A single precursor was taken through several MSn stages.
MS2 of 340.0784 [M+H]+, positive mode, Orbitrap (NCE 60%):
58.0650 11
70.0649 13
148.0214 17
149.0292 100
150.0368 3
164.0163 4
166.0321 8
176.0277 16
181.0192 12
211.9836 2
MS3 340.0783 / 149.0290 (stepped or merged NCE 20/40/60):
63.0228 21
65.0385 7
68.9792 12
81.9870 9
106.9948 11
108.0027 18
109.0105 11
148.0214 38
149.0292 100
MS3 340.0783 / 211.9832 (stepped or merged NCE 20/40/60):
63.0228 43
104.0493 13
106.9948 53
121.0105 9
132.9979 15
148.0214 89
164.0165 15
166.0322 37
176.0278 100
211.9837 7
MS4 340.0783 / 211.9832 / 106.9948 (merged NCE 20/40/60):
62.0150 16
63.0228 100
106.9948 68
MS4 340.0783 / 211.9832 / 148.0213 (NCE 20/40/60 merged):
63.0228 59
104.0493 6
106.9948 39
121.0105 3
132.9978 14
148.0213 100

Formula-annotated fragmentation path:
C14H18N3O3S2+, minus C6H11N2O3S gives C8H7NS+
C14H18N3O3S2+, minus C6H12N2O gives C8H6NO2S2+, minus O2S gives C8H6NS+
1. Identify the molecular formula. C14H17N3O3S2
2. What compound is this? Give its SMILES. CCC1C(=O)NCCN1S(=O)(=O)c1ccc2nc(C)sc2c1
